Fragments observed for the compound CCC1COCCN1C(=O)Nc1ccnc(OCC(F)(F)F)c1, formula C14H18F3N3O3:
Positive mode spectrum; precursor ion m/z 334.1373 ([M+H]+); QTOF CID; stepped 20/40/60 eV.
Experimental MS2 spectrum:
219.0389 1.00 <C8H6F3N2O2+>
334.1377 0.27 <C14H19F3N3O3+>
119.0249 0.15
199.0322 0.13
116.1078 0.08 <C6H14NO+>
136.0276 0.03
108.0328 0.03
91.0300 0.02
